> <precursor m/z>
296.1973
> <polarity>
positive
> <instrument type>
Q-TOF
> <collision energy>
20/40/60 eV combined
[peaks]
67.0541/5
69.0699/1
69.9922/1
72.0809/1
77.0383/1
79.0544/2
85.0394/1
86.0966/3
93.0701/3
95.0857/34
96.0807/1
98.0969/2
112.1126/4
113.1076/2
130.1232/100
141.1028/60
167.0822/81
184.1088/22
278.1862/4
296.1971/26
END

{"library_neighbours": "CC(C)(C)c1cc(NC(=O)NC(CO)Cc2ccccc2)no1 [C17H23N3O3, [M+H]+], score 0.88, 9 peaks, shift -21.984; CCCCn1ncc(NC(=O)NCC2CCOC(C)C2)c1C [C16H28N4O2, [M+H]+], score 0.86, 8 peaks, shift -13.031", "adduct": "[M+H]+", "neutral_mass": "295.1896", "formula": "C15H25N3O3", "fragments": "184.1088 C8H14N3O2+, 167.0822 C8H11N2O2+, 141.1028 C7H13N2O+, 130.1232 C7H16NO+, 95.0857 C7H11+", "smiles": "CC(C)(C)c1cc(NC(=O)NC2CCCCC2CO)no1"}
